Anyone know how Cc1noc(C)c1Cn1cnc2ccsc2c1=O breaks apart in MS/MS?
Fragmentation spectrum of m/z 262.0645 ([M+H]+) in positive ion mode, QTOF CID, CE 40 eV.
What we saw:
Tall [30-100%]: m/z 153.0121 [C6H5N2OS+]
Medium [5-30%]: m/z 135.0022 [C6H3N2S+], 126.0199, 126.0001, 110.0603 [C6H8NO+], 110.0072
Ion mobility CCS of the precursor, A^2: 214.4
